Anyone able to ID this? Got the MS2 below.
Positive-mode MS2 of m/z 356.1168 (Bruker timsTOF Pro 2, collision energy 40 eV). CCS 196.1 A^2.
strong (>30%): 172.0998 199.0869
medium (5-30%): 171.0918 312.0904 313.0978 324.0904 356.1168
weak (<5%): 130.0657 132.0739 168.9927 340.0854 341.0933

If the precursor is [M+H]+, then M = 356.1168 - 1.0073 = 355.1095 Da.
Taking C19H18ClN3O2 from the 84 candidates at 10 ppm (+2.2 ppm error, RDBE 12).
MS2 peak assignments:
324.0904 C18H15ClN3O+, loss of methanol (CH4O)
312.0904 C17H15ClN3O+, loss of C2H4O
199.0869 C12H11N2O+, loss of C7H8ClNO
172.0998 C11H12N2+, loss of C8H7ClNO2
171.0918 C11H11N2+, loss of C8H8ClNO2
168.9927 C7H4ClNO2+, loss of C12H15N2
Give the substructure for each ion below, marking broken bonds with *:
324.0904 *c1ccc(Cl)cc1NC(=O)c1ccc(-n2nc(C)cc2C)cc1
199.0869 *C(=O)c1ccc(-n2nc(C)cc2C)cc1
172.0998 *c1ccc(-n2nc(C)cc2C)cc1
171.0918 *c1ccc(-n2nc(C)cc2C)cc1
The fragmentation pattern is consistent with COc1ccc(Cl)cc1NC(=O)c1ccc(-n2nc(C)cc2C)cc1, formula C19H18ClN3O2.
